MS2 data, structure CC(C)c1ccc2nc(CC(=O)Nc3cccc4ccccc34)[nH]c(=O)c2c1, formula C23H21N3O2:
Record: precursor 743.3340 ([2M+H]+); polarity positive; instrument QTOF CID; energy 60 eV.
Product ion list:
strong (>30%): 372.170 [C23H22N3O2+] 229.098 [C13H13N2O2+] 201.102 [C12H13N2O+]
medium (5-30%): 354.164 170.058 [C11H8NO+]
CCS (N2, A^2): 271.8
